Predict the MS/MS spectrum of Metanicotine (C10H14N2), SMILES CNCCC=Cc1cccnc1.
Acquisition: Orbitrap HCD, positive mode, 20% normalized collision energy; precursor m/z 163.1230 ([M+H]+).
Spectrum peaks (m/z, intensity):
Peak m/z: 163.123 132.081 130.065 120.081 117.057 106.065 84.080 80.049 44.049
rel_int: 24 100 61 37 12 28 10 5 5
